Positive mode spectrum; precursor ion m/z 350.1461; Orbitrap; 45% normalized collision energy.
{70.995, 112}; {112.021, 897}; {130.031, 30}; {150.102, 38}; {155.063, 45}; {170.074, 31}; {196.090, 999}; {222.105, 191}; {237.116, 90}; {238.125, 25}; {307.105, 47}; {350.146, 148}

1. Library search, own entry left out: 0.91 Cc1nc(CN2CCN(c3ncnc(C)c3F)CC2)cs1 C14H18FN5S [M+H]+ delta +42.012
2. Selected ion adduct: [M+H]+
3. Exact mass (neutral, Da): 349.1395
4. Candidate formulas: C15H25ClFN3OS (-0.8 ppm), C16H23N5S2 (-1.9 ppm), C14H24ClN3O5 (-4.7 ppm); 33 CHNOPSFCl formulas within 5 ppm
5. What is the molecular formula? C16H23N5S2
6. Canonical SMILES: CCc1cc(N2CCN(Cc3csc(C)n3)CC2)nc(SC)n1
7. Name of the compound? 4-ethyl-6-{4-[(2-methyl-1,3-thiazol-4-yl)methyl]piperazin-1-yl}-2-(methylsulfanyl)pyrimidine
